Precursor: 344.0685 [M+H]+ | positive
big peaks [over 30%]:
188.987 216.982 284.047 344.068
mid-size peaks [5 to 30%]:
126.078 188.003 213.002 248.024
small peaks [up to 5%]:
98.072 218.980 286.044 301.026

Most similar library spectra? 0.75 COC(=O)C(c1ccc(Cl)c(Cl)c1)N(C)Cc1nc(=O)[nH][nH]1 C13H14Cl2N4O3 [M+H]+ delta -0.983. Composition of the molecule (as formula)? C13H15Cl2N5O2. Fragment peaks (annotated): 284.047 C11H12Cl2N5+; 248.024 C10H12Cl2NO2+; 216.982 C9H7Cl2O2+; 188.987 C8H7Cl2O+; 188.003 C8H8Cl2N+; 126.078 C4H8N5+. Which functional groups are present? ester; methoxy; tertiary amine; benzene ring; aryl chloride. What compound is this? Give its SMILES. COC(=O)C(c1ccc(Cl)c(Cl)c1)N(C)Cc1nnn(C)n1. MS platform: Bruker timsTOF Pro 2. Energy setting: 20 eV. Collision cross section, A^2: 176.5.
